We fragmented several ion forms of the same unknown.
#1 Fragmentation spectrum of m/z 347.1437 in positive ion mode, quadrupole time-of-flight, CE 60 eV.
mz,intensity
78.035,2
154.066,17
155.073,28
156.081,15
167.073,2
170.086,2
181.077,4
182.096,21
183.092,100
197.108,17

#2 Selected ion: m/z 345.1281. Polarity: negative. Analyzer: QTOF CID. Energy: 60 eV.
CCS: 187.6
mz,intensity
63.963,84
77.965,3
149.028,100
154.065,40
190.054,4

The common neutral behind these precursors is 346.1364 from 347.1437 as [M+H]+, 346.1354 from 345.1281 as [M-H]-.
{"formula": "C18H22N2O3S", "fragments": "from the [M+H]+ precursor, 197.108 C13H13N2+; 183.092 C12H11N2+; 182.096 C13H12N+; 156.081 C11H10N+; 154.066 C11H8N+", "smiles": "n1cccc(-c2ccc(C(C)NS(=O)(=O)C3(COC)CC3)cc2)c1"}
